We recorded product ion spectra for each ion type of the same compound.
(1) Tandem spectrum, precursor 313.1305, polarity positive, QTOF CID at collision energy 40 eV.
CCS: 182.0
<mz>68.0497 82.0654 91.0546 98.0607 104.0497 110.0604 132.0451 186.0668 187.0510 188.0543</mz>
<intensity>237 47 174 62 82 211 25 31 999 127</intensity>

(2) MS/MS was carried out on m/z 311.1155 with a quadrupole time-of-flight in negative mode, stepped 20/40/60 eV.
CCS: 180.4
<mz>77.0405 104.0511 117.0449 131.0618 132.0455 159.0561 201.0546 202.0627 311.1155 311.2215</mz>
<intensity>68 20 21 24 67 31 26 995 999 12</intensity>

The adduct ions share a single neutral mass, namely 312.1232 from 313.1305 as [M+H]+, 312.1228 from 311.1155 as [M-H]-.
formula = C16H16N4O3
fragments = from the [M-H]- precursor, 202.0627 C10H8N3O2-, 159.0561 C9H7N2O-, 77.0405 C6H5-
smiles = Cc1noc(C)c1CNC(=O)c1nn(-c2ccccc2)cc1O
name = N-[(3,5-dimethyl-1,2-oxazol-4-yl)methyl]-4-hydroxy-1-phenyl-1H-pyrazole-3-carboxamide
